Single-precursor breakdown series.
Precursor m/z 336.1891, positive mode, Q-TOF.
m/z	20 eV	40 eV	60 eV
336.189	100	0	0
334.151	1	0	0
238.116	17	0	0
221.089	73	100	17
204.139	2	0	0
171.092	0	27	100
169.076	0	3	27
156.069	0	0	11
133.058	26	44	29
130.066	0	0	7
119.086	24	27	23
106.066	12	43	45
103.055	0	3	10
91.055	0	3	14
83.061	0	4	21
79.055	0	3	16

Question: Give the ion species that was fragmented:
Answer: [M+H]+
Question: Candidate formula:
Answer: C18H23F2N3O
Question: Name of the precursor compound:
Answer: N-{2-[1-(difluoromethyl)-1H-imidazol-2-yl]-1-phenylethyl}-3,3-dimethylbutanamide
Question: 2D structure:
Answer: CC(C)(C)CC(=O)NC(Cc1nccn1C(F)F)c1ccccc1
